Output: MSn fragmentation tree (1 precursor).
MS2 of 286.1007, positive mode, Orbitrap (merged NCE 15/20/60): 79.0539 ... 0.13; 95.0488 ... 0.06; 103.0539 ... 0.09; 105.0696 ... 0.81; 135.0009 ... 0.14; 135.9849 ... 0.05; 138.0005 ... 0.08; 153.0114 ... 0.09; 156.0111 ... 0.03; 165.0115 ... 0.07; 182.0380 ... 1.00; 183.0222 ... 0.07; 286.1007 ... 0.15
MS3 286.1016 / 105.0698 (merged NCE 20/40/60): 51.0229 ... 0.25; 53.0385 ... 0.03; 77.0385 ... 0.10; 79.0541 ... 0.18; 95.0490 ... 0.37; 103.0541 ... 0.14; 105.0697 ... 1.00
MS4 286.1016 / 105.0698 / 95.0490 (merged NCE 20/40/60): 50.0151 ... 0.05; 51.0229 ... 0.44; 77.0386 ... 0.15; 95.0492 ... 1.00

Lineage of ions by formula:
C15H16N3OS+, minus C7H7N3OS gives C8H9+
1. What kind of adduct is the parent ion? [M+H]+
2. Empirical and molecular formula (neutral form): C15H15N3OS
3. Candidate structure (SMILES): CC(NCc1nc(=O)c2sccc2[nH]1)c1ccccc1
